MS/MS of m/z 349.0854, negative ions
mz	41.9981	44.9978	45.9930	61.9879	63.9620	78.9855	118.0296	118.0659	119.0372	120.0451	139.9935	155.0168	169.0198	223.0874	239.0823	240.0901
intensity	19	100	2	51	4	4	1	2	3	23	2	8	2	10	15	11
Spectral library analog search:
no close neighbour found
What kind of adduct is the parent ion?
[M+HCOO]-
Calc. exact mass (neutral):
304.0882
Possible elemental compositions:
C16H9FN6 (-0.2 ppm), C15H16N2O3S (-3.2 ppm), C9H15F3N2O6 (-3.4 ppm); 29 CHNOPSFCl formulas within 5 ppm
MolecularFormula:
C15H16N2O3S
Precursor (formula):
C16H17N2O5S-
Canonical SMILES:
c1cc(S(C)(=O)=O)ccc1NCc1ccc(C(N)=O)cc1
Which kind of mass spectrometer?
Orbitrap ID-X
CE:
60% (normalized)
